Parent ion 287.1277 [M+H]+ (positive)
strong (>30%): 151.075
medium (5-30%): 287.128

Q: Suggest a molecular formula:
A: C17H18O4
Q: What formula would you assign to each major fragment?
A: 151.075 C9H11O2+
Q: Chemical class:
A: Phenylpropanoids and polyketides / Linear 1,3-diarylpropanoids
Q: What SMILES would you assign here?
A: COc1cccc(OC)c1CCC(=O)c1ccc(O)cc1
Q: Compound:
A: Cochinchinenin A
Q: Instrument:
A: Orbitrap ID-X
Q: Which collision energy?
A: 15% (normalized)
